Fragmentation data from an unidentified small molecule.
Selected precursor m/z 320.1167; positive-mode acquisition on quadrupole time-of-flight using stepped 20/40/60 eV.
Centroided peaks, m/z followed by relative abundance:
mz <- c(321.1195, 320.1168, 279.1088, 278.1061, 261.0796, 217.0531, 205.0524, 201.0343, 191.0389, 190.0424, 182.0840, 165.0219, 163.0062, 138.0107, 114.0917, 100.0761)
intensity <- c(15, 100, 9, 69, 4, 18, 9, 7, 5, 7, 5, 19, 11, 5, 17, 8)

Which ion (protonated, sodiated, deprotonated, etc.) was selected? [M+H]+
Give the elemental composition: C16H18ClN3O2
Notes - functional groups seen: amide; aniline nitrogen; nitrile; benzene ring; piperidine; morpholine; aryl chloride
Proposed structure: CC(=O)N1CCOC2CCN(c3cc(Cl)ccc3C#N)CC21
Exam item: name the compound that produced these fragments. 2-{4-acetyl-octahydro-2H-pyrido[4,3-b][1,4]oxazin-6-yl}-4-chlorobenzonitrile
